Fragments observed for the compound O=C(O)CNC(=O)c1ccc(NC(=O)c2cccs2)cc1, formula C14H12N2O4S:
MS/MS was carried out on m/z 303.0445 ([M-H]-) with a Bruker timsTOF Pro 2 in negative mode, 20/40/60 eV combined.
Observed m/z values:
    303.045|62
    259.055|86
    225.067|4
    202.033|100
    187.051|7
    175.051|30
    118.029|23
    82.995|26
CCS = 182.7
